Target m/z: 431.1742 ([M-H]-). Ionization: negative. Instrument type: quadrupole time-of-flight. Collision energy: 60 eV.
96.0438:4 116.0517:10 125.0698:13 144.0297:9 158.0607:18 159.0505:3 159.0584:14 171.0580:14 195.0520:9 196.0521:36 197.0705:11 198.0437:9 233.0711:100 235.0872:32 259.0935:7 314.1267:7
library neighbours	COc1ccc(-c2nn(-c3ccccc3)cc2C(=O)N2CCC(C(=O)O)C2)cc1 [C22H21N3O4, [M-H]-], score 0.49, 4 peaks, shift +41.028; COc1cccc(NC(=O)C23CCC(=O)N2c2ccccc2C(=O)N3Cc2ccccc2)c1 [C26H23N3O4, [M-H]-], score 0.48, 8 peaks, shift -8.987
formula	C24H24N4O4
precursor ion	C24H23N4O4-
fragments	198.0437 C11H6N2O2-; 196.0521 C11H6N3O-; 171.0580 C10H7N2O-; 158.0607 C10H8NO-; 116.0517 C8H6N-
groups	amide, lactam, benzene ring
smiles	C1C(NC(=O)C23CCC(=O)N2c2ccccc2C(=O)N3Cc2ccccc2)CN1C(C)=O
name	N-(1-acetylazetidin-3-yl)-4-benzyl-1,5-dioxo-1H,2H,3H,3aH,4H,5H-pyrrolo[1,2-a]quinazoline-3a-carboxamide
